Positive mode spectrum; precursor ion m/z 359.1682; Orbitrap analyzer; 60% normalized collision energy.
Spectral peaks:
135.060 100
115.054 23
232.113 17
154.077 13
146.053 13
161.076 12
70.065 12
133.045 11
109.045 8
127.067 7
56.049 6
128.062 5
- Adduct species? [M+H]+
- What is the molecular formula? C19H20F2N4O
- Please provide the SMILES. Cc1ncnc(N2CCN(C(=O)C3(c4ccc(F)cc4)CC3)CC2)c1F
